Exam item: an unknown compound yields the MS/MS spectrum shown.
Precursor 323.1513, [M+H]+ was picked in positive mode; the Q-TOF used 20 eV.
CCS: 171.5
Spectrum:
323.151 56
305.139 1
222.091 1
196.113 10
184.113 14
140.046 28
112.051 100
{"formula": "C18H18N4O2", "smiles": "CN(C(=O)Cn1ncn(C)c1=O)c1ccccc1-c1ccccc1", "name": "N-{[1,1'-biphenyl]-2-yl}-N-methyl-2-(4-methyl-5-oxo-4,5-dihydro-1H-1,2,4-triazol-1-yl)acetamide"}
